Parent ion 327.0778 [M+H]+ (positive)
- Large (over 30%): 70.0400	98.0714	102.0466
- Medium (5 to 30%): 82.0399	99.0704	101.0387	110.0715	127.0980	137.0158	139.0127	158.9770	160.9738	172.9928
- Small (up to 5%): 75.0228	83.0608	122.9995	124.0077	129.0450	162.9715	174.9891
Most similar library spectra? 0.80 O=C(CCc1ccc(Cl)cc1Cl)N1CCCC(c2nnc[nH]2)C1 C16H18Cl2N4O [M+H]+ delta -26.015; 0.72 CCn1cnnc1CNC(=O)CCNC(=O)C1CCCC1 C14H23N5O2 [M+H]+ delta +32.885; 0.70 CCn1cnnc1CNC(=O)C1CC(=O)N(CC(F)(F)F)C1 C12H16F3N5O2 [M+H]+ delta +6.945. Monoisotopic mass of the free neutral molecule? 326.0701. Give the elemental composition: C14H16Cl2N4O. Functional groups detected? amide; benzene ring; aryl chloride. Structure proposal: CCn1cnnc1CNC(=O)CCc1cccc(Cl)c1Cl. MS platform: Bruker timsTOF Pro 2. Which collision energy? 60 eV. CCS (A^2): 162.9.
